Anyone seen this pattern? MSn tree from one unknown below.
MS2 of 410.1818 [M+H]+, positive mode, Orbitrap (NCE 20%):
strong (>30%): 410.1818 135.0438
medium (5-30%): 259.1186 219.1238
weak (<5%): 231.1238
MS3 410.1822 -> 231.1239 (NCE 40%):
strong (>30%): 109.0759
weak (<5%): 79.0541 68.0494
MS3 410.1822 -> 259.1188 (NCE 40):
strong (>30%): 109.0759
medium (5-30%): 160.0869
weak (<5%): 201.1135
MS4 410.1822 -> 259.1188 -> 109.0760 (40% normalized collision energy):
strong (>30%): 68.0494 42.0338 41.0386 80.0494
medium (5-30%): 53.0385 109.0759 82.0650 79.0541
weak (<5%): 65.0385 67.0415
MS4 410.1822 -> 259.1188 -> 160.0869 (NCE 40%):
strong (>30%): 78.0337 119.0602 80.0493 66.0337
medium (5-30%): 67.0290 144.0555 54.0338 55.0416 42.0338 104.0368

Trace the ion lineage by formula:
C21H24N5O4+ -(C9H9NO3)-> C12H15N4O+
C21H24N5O4+ -(C8H9NO2)-> C13H15N4O2+ -(C7H6N2O2)-> C6H9N2+
C21H24N5O4+ -(C8H9NO2)-> C13H15N4O2+ -(C4H5NO2)-> C9H10N3+
Formula	C21H23N5O4
Smiles	Cc1cc(C)n(-c2nc(C)c(C)c(=O)n2CC(=O)NCc2ccc3c(c2)OCO3)n1
